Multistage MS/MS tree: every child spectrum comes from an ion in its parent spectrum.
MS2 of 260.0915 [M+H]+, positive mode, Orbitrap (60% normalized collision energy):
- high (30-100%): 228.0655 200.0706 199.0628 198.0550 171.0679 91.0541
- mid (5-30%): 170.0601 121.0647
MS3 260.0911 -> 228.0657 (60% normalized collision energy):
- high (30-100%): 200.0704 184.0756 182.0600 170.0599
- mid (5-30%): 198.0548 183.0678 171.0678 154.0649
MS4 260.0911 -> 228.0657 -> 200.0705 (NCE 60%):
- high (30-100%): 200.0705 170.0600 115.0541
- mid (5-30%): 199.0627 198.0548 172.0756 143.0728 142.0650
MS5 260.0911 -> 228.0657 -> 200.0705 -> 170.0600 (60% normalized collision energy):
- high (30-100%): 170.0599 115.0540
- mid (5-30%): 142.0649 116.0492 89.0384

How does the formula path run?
C14H14NO4+ -(CH4O)-> C13H10NO3+ -(CO)-> C12H10NO2+ -(CH2O)-> C11H8NO+
formula: C14H13NO4
smiles: COc1ccc(C)cc1-n1cc(C(=O)O)ccc1=O
name: 1-(2-methoxy-5-methylphenyl)-6-oxo-1,6-dihydropyridine-3-carboxylic acid
